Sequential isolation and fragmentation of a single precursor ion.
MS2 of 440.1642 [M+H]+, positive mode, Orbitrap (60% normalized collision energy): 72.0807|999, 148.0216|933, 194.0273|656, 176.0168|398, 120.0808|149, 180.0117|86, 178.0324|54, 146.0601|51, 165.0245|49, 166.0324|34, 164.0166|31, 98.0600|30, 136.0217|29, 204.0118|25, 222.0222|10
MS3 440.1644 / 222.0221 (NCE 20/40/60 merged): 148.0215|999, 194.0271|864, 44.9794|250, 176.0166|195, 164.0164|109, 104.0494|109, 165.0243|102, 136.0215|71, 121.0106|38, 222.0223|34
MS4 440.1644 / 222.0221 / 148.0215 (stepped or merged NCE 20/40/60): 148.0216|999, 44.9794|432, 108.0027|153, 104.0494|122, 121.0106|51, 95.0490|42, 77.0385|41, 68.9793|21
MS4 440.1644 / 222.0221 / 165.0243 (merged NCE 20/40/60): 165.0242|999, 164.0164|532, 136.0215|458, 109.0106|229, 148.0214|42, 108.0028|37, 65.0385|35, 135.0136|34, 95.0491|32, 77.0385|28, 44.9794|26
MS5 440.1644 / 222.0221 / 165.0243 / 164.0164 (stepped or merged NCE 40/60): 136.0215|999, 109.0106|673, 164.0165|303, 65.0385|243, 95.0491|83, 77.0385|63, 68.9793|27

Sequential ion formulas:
C23H26N3O4S+, minus C13H18N2O gives C10H8NO3S+, minus C2H2O3 gives C8H6NS+
C23H26N3O4S+, minus C13H18N2O gives C10H8NO3S+, minus C2HO2 gives C8H7NOS+, minus H gives C8H6NOS+
FORMULA: C23H25N3O4S
SMILES: N(C(=O)C(O)C(O)c1nc2ccccc2s1)C(Cc1ccccc1)C(=O)N1CCCC1
